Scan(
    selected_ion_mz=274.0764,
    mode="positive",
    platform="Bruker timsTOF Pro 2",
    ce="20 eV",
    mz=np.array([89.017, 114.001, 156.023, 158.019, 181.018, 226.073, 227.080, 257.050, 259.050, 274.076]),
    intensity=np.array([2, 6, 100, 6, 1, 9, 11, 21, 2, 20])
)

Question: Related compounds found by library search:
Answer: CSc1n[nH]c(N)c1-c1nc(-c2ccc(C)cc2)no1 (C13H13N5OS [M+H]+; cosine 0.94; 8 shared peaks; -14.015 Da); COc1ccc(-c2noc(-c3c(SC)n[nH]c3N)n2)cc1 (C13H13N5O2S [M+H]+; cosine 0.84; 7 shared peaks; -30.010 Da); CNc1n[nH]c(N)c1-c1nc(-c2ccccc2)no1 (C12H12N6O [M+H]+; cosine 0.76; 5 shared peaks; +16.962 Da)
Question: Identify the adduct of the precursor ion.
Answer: [M+H]+
Question: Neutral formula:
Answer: C12H11N5OS
Question: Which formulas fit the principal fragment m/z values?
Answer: 257.050 C12H9N4OS+; 227.080 C11H9N5O+; 226.073 C11H8N5O+
Question: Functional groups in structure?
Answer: thioether; benzene ring; pyrazole
Question: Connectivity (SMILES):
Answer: c1(-c2c(SC)n[nH]c2N)nc(-c2ccccc2)no1
